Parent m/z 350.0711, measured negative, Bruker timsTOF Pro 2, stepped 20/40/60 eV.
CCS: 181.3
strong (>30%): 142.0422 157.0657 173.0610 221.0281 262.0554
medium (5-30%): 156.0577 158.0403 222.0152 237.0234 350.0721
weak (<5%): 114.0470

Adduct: [M-H]-
Neutral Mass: 351.0777
Precursor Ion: C16H16NO6S-
Formula: C16H17NO6S
Groups: carboxylic acid; methoxy; sulfonamide; benzene ring; morpholine
Smiles: S(=O)(=O)(c1ccc(OC)c2ccccc12)N1CCOCC1C(=O)O
